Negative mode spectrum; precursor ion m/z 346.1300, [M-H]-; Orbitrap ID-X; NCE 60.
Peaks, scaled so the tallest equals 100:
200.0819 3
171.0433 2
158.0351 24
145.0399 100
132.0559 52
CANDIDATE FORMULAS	C13H28Cl2FN3S (+2.2 ppm), C19H17N5O2 (-2.7 ppm), C10H19FN9O2P (-3.1 ppm); 32 CHNOPSFCl formulas within 5 ppm
FORMULA	C19H17N5O2
FRAGMENTS	200.0819 C11H10N3O-; 158.0351 C8H4N3O-; 145.0399 C8H5N2O-; 132.0559 C7H6N3-
SMILES	CCC(C(=O)Nc1nc2ccccc2[nH]1)n1cnc2ccccc2c1=O
